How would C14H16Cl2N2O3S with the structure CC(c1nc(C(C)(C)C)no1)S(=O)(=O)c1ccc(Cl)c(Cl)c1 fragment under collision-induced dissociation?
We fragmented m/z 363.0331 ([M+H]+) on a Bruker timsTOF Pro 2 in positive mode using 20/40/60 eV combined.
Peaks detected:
363.033 100 C14H17Cl2N2O3S+
264.949 54
208.923 18 C6H3Cl2O2S+
192.928 22 C6H3Cl2OS+
172.992 31
172.962 24
154.110 55 C8H14N2O+
144.961 32 C6H3Cl2+
CCS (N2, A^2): 180.8
